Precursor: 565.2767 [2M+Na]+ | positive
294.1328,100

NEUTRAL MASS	271.1433
FORMULA	C14H17N5O
FRAGMENTS	294.1328 C14H17N5NaO+
INSTRUMENT	Bruker timsTOF Pro 2
COLLISION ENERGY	20/40/60 eV combined
CCS	232.5
